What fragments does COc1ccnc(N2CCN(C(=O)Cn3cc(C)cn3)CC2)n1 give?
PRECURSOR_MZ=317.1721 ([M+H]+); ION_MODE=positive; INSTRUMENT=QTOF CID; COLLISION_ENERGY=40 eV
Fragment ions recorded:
95.061:100 152.082:63 195.125:16 178.098:14 123.056:12 126.067:7 166.098:7 193.109:6
